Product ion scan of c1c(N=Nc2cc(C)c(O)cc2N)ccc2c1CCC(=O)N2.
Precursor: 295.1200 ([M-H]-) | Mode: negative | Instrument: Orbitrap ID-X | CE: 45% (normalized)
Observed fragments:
92.0500	21	C6H6N-
107.0371	3
119.0371	100
120.0449	15	C7H6NO-
121.0528	3
133.0402	7	C7H5N2O-
135.0559	3	C7H7N2O-
146.0605	5	C9H8NO-
148.0511	16	C7H6N3O-
160.0636	3	C9H8N2O-
278.0922	5	C16H12N3O2-
295.1188	28	C16H15N4O2-
